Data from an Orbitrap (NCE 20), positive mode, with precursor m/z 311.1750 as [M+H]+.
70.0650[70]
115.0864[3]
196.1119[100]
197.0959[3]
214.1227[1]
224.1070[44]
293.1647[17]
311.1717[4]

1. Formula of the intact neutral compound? C19H22N2O2
2. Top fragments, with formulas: 224.1070 C15H14NO+; 196.1119 C14H14N+; 70.0650 C4H8N+
3. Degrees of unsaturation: 10
4. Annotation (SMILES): O=C(NC(c1ccccc1)C(O)c1ccccc1)C1CCCN1
